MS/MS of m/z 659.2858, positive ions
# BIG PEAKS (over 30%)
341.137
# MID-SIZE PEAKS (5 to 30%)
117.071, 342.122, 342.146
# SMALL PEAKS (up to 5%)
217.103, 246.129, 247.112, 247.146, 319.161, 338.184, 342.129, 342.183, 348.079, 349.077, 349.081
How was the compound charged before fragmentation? [2M+Na]+
Which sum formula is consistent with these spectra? C19H18N4O
Determine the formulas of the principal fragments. 341.137 C19H18N4NaO+; 117.071 C9H9+
Structure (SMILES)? Cn1cnnc1-c1ccccc1NC(=O)C1CC1c1ccccc1
Instrument: Bruker timsTOF Pro 2
CE: 40 eV
CCS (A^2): 253.0
